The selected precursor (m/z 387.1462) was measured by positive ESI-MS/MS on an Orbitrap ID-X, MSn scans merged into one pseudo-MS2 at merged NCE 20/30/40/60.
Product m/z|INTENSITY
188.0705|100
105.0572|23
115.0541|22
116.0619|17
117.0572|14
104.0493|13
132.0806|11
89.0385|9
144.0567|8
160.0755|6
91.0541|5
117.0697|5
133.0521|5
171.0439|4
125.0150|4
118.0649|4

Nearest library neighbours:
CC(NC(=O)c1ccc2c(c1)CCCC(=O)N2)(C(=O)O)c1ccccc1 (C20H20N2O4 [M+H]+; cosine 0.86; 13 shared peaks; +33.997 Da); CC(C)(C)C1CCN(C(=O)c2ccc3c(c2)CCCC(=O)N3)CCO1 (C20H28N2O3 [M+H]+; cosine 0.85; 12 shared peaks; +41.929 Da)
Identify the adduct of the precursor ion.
[M+H]+
Formula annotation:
C21H23ClN2O3
Fragmentation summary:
188.0705 C11H10NO2+, 132.0806 C9H10N+, 117.0572 C8H7N+, 116.0619 C9H8+, 115.0541 C9H7+, 105.0572 C7H7N+, 104.0493 C7H6N+, 89.0385 C7H5+
Diagnostic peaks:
91.0541 = benzyl/tropylium
Functional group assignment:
amide, lactam, alcohol, benzene ring, aryl chloride
Structure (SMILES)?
C1(=O)CCCc2cc(C(=O)N(CCCO)Cc3cccc(Cl)c3)ccc2N1
